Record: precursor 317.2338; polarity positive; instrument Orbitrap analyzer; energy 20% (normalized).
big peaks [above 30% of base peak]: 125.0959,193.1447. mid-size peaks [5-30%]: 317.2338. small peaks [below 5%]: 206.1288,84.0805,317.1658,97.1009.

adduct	[M+H]+
neutral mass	316.2263
formula	C18H28N4O
fragments	193.1447 C10H17N4+; 125.0959 C8H13O+; 84.0805 C5H10N+
groups	amide, piperazine, pyrimidine
name	4,6-dimethyl-2-[4-(2,2,3,3-tetramethylcyclopropanecarbonyl)piperazin-1-yl]pyrimidine
smiles	Cc1cc(C)nc(N2CCN(C(=O)C3C(C)(C)C3(C)C)CC2)n1
